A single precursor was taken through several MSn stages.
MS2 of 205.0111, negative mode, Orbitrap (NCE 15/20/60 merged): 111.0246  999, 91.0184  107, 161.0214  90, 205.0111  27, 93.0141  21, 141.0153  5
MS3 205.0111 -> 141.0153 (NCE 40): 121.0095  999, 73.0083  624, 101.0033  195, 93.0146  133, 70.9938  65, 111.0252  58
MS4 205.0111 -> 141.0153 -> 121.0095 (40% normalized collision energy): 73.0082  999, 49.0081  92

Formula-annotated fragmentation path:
C8H4F3O3- -(CHFO2)-> C7H3F2O- -(FH)-> C7H2FO-
Adduct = [M-H]-
Formula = C8H5F3O3
Name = 2-(difluoromethoxy)-4-fluorobenzoic acid
Smiles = O=C(O)c1ccc(F)cc1OC(F)F
